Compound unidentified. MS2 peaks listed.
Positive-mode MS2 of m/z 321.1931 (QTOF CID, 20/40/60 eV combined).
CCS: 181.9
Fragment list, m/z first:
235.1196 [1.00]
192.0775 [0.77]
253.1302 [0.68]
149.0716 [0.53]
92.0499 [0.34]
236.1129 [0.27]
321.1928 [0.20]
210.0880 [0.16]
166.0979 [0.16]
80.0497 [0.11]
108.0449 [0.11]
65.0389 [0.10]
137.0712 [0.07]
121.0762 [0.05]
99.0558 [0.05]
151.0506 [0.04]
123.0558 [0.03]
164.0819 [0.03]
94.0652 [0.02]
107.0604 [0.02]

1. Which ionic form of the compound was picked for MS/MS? [M+H]+
2. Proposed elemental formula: C16H24N4O3
3. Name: N-[2-(cyclopentyloxy)ethyl]-3-methyl-4-oxo-3H,4H,5H,6H,7H,8H-pyrido[3,4-d]pyrimidine-7-carboxamide
4. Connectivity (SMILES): Cn1cnc2c(c1=O)CCN(C(=O)NCCOC1CCCC1)C2
